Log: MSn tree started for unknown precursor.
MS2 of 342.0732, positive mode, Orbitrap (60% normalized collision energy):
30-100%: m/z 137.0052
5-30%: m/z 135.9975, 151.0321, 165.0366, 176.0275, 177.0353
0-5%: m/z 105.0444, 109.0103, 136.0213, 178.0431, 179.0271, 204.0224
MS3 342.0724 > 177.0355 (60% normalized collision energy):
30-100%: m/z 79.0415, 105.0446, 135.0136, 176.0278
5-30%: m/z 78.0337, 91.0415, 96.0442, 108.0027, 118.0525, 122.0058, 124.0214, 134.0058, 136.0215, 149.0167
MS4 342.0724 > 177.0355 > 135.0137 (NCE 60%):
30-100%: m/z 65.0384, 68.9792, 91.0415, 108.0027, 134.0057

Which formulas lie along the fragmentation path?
C17H16N3OS2+ -(C9H9OS)-> C8H7N3S+ -(CH2N2)-> C7H5NS+
1. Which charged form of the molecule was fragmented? [M+H]+
2. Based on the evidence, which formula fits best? C17H15N3OS2
3. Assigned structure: n1cccc(-c2csc(NC(=O)c3ccc(SCC)cc3)n2)c1
4. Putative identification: 4-(ethylthio)-N-(4-(pyridin-3-yl)thiazol-2-yl)benzamide
